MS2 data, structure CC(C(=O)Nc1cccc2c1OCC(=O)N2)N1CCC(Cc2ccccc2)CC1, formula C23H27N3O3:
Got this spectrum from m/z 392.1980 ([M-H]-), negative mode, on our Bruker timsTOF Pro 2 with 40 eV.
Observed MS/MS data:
m/z 133.0402 intensiteit 27 [C7H5N2O-]
m/z 135.0565 intensiteit 100 [C7H7N2O-]
m/z 147.0312 intensiteit 2 [C8H5NO2-]
m/z 148.0277 intensiteit 2 [C7H4N2O2-]
m/z 162.0439 intensiteit 7 [C8H6N2O2-]
m/z 163.0507 intensiteit 12 [C8H7N2O2-]
m/z 172.0269 intensiteit 2 [C9H4N2O2-]
m/z 175.0150 intensiteit 3 [C8H3N2O3-]
m/z 346.1924 intensiteit 3 [C22H24N3O-]
m/z 348.2076 intensiteit 4 [C22H26N3O-]
m/z 362.1886 intensiteit 7 [C22H24N3O2-]
m/z 364.2037 intensiteit 43 [C22H26N3O2-]
m/z 392.1988 intensiteit 48 [C23H26N3O3-]
